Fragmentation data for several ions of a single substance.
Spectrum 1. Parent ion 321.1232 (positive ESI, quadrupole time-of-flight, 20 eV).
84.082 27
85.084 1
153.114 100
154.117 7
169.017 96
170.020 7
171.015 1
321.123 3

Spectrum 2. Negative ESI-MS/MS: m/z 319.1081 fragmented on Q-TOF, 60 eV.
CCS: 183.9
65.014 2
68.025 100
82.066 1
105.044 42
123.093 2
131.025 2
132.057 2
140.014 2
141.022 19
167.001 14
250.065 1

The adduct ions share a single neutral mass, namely 320.1159 from 321.1232 as [M+H]+; 320.1154 from 319.1081 as [M-H]-.
Formula	C14H17ClN6O
Fragments	from the [M+H]+ precursor, 169.017 C7H6ClN2O+; 153.114 C7H13N4+; 84.082 C5H10N+
Smiles	Cc1nccc(NC(=O)N2CCCC(n3ccnn3)C2)c1Cl
